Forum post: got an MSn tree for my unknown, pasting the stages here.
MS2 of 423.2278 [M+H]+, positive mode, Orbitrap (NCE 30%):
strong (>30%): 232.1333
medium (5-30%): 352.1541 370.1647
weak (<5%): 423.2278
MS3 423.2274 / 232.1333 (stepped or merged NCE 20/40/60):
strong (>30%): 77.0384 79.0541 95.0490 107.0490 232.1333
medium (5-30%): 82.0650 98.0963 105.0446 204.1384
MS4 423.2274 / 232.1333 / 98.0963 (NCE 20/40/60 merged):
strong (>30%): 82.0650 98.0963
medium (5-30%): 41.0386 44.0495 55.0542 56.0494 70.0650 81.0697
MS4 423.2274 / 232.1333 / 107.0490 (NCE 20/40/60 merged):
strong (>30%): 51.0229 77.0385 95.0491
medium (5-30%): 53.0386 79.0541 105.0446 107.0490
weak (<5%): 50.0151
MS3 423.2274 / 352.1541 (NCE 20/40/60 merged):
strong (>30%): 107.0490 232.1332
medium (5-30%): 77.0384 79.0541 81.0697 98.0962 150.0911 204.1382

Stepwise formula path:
C25H31N2O4+, minus C11H13NO2 gives C14H18NO2+, minus C8H6O2 gives C6H12N+
C25H31N2O4+, minus C11H13NO2 gives C14H18NO2+, minus C7H11NO gives C7H7O+
C25H31N2O4+, minus C4H9N gives C21H22NO4+
Formula: C25H30N2O4
Smiles: O=C(COc1ccccc1)N1CCCC(COc2ccc(C(=O)N3CCCC3)cc2)C1
Name: 2-PHENOXY-1-(3-{[4-(PYRROLIDINE-1-CARBONYL)PHENOXY]METHYL}PIPERIDIN-1-YL)ETHAN-1-ONE
